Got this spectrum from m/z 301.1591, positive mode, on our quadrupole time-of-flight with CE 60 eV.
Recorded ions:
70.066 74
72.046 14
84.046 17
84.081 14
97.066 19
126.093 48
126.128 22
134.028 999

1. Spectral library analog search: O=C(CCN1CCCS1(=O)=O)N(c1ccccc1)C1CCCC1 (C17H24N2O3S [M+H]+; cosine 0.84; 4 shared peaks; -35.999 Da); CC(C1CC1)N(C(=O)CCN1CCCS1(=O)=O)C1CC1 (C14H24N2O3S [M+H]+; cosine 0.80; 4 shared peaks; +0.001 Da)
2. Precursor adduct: [M+H]+
3. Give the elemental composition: C14H24N2O3S
4. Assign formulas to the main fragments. 134.028 C4H8NO2S+; 126.093 C7H12NO+; 70.066 C4H8N+
5. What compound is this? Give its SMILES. O=C(CCN1CCCS1(=O)=O)N(C1CCC1)C1CCC1
6. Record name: N,N-dicyclobutyl-3-(1,1-dioxo-1lambda6,2-thiazolidin-2-yl)propanamide
